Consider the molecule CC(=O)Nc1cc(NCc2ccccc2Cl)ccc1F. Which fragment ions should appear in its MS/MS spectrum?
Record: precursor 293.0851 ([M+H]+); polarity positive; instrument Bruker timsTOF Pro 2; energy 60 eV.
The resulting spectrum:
# dominant
89.039 125.016
# intermediate
90.046 99.000 126.059
# minor
72.984 99.048
